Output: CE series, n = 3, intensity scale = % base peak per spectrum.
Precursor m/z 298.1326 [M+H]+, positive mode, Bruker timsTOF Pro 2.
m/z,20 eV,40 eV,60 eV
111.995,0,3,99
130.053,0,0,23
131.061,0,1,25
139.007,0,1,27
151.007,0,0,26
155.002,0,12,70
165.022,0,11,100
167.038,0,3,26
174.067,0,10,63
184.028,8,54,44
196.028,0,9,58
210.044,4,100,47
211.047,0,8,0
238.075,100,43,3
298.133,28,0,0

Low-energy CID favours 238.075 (C11H13ClN3O+), whereas high-energy CID favours 165.022 (C8H6ClN2+).
- What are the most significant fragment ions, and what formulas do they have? 238.075 C11H13ClN3O+; 210.044 C9H9ClN3O+; 196.028 C8H7ClN3O+; 184.028 C7H7ClN3O+; 167.038 C8H8ClN2+; 165.022 C8H6ClN2+; 155.002 C6H4ClN2O+; 151.007 C7H4ClN2+
- What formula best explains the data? C14H20ClN3O2
- Output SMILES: CCCOC1CCCN(c2ncc(C(N)=O)cc2Cl)C1
- Substance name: 5-chloro-6-(3-propoxypiperidin-1-yl)pyridine-3-carboxamide
